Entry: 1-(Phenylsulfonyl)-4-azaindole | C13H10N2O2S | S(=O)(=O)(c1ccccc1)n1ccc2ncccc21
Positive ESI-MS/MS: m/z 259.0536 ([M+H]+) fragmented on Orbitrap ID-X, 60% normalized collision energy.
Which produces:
53.038 ... 3; 77.038 ... 3 (C6H5+); 91.041 ... 2; 95.049 ... 15; 105.044 ... 6
118.052 ... 100 (C7H6N2+); 133.039 ... 4
